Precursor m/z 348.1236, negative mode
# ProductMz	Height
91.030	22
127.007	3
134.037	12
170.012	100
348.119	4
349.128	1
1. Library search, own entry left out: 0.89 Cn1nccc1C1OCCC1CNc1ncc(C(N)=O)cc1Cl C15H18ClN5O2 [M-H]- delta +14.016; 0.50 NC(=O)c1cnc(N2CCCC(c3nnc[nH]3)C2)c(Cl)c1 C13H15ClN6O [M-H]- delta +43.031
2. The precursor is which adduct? [M-H]-
3. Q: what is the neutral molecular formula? C16H20ClN5O2
4. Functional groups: amide; pyridine; pyrazole; aryl chloride
5. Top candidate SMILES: CCn1nccc1C1OCCC1CNc1ncc(C(N)=O)cc1Cl
6. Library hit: 5-chloro-6-({[(2R,3S)-2-(1-ethyl-1H-pyrazol-5-yl)oxolan-3-yl]methyl}amino)pyridine-3-carboxamide
7. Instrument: Bruker timsTOF Pro 2
8. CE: 40 eV
9. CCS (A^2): 181.8
